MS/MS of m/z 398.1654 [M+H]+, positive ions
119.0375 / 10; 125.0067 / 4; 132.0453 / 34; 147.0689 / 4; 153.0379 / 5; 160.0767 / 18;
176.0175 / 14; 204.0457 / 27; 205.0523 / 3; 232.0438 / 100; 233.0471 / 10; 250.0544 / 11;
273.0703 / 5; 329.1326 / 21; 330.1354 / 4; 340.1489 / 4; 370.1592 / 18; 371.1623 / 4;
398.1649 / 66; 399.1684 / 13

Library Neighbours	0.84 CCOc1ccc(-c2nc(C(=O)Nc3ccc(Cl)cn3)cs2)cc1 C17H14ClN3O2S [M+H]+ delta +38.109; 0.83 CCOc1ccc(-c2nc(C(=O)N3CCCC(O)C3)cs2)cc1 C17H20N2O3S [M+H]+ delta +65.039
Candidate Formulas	C14H29Cl2N7S (-0.2 ppm), C20H23N5O2S (+2.2 ppm), C24H25ClFNO (-6.9 ppm), C11H22F2N9O3P (+7.5 ppm); 107 CHNOPSFCl formulas within 10 ppm
Formula	C20H23N5O2S
Smiles	n1(CC2CCCN(C(=O)c3csc(-c4ccc(OCC)cc4)n3)C2)ccnn1
Instrument	Bruker timsTOF Pro 2
Collision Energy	stepped 20/40/60 eV
Ccs	194.9
